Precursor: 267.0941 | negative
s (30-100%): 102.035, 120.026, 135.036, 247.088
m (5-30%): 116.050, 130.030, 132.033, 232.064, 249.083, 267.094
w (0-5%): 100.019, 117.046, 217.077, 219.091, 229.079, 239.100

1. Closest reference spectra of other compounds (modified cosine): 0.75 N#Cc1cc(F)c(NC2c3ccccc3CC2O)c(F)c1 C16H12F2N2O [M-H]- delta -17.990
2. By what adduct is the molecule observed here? [M-H]-
3. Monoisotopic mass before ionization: 268.1012
4. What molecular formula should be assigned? C16H13FN2O
5. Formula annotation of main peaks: 249.083 C16H10FN2-; 247.088 C16H11N2O-; 232.064 C15H8N2O-; 135.036 C7H4FN2-; 130.030 C8H4NO-; 120.026 C7H3FN-; 116.050 C8H6N-; 102.035 C7H4N-
6. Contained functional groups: alcohol; aniline nitrogen; nitrile; benzene ring; aryl fluoride
7. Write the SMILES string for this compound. N#Cc1ccc(NC2c3ccccc3CC2O)c(F)c1
8. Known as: 3-fluoro-4-{[(1R,2S)-2-hydroxy-2,3-dihydro-1H-inden-1-yl]amino}benzonitrile
9. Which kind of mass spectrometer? Bruker timsTOF Pro 2
10. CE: 20 eV
11. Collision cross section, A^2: 161.2
